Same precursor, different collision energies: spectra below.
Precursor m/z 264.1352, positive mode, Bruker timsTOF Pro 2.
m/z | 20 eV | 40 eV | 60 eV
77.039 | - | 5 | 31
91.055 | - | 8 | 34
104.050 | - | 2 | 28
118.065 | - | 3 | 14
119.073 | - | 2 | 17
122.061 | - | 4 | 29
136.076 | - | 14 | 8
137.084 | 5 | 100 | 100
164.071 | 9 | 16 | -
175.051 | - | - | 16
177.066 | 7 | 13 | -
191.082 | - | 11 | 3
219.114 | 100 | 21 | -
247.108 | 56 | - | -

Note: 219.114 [C12H15N2O2+] is the top peak at low CE, replaced by 137.084 [C8H11NO+] once the energy is high.
1. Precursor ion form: [M+H]+
2. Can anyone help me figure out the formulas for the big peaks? 247.108 C13H15N2O3+; 219.114 C12H15N2O2+; 191.082 C10H11N2O2+; 177.066 C9H9N2O2+; 175.051 C9H7N2O2+; 164.071 C9H10NO2+; 137.084 C8H11NO+; 136.076 C8H10NO+
3. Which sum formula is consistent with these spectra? C13H17N3O3
4. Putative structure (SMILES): CC(C)c1cc(C(=O)NC2(C(N)=O)CC2)cc(O)n1
